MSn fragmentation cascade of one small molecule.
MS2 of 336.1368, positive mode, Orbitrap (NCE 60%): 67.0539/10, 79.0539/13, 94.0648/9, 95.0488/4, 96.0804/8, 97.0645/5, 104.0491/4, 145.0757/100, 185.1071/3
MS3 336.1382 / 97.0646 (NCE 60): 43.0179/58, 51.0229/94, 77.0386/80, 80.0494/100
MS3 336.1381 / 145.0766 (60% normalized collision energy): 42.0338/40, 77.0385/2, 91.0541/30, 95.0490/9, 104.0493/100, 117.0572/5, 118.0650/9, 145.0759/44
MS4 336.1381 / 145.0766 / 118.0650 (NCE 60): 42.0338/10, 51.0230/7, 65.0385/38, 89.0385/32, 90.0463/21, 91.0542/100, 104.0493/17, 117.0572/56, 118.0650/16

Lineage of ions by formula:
C16H22N3O3S+, minus C10H13N3O2S gives C6H9O+
C16H22N3O3S+, minus C7H13NO3S gives C9H9N2+, minus CHN gives C8H8N+
ADDUCT	[M+H]+
FORMULA	C16H21N3O3S
SMILES	CS(=O)(=O)NC1CC(Cn2ccnc2-c2ccccc2)CC1O
